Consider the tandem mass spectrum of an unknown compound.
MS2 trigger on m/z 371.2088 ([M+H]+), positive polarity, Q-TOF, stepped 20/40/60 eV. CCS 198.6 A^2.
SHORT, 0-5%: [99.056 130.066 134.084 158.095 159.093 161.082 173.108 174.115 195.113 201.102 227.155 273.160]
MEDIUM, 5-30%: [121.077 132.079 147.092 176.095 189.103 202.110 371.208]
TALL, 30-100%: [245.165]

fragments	245.165 C15H21N2O+; 189.103 C11H13N2O+; 176.095 C10H12N2O+
formula	C20H26N4O3
smiles	CCCCC(Nc1ccc2c(c1)CCCC(=O)N2)C(=O)Nc1cc(C)on1
name	N-(5-methyl-1,2-oxazol-3-yl)-2-[(2-oxo-2,3,4,5-tetrahydro-1H-1-benzazepin-7-yl)amino]hexanamide
